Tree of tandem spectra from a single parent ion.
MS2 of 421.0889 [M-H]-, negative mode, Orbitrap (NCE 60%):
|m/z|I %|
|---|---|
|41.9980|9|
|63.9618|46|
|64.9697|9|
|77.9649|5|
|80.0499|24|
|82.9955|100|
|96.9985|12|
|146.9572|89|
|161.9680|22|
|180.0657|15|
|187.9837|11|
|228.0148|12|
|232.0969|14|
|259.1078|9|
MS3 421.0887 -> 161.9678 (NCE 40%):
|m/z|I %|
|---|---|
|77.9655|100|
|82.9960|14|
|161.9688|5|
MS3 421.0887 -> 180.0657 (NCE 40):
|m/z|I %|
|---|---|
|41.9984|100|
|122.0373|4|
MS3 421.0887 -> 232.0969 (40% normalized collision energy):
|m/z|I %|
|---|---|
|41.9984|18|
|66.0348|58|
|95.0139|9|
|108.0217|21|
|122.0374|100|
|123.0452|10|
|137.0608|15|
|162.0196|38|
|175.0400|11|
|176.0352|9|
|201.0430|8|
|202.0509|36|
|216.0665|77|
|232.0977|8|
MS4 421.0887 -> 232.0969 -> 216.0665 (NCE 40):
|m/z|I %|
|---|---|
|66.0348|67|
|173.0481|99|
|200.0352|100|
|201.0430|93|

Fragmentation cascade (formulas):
C19H21N2O5S2- -(C15H17NO3)-> C4H4NO2S2-
C19H21N2O5S2- -(C10H11NO2S2)-> C9H10NO3-
C19H21N2O5S2- -(C6H7NO2S2)-> C13H14NO3- -(CH4)-> C12H10NO3-
FORMULA	C19H22N2O5S2
SMILES	COc1cc(OC)cc(C(=O)N2CC3CC2CC3NS(=O)(=O)c2cccs2)c1
